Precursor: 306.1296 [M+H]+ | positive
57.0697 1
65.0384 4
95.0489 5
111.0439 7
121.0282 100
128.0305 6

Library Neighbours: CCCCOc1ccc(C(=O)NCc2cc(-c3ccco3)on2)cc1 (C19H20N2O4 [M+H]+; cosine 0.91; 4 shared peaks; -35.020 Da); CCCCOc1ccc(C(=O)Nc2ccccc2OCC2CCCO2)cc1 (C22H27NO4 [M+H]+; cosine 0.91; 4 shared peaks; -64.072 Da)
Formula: C17H17F2NO2
Fragments: 128.0305 C6H4F2N+, 121.0282 C7H5O2+, 95.0489 C6H7O+
Rdbe: 9
Class: Benzene and substituted derivatives / Anilides
Groups: amide; benzene ring; aryl fluoride
Smiles: c1(OCCCC)ccc(C(=O)Nc2ccc(F)cc2F)cc1
Instrument: Orbitrap ID-X
Collision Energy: NCE 60
